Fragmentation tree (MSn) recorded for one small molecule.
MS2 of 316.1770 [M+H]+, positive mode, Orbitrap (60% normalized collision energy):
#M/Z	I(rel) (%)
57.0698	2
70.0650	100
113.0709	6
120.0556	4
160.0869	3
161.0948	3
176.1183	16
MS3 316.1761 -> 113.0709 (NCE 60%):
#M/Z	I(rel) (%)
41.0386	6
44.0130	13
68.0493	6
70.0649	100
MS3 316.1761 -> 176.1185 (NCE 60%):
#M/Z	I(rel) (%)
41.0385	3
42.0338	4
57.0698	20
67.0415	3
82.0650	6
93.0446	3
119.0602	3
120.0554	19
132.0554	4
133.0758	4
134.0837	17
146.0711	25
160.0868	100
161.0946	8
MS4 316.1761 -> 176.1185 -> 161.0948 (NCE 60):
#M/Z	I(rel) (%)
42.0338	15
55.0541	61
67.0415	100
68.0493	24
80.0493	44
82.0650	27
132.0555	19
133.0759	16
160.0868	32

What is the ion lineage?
C16H22N5O2+ -(C11H13N3O)-> C5H9N2O+
C16H22N5O2+ -(C6H8N2O2)-> C10H14N3+ -(CH3)-> C9H11N3+
Empirical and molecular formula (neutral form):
C16H21N5O2
Q: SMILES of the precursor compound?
CC(C)(C)c1cn2nc(C(=O)N3CCCC3C(N)=O)ccc2n1
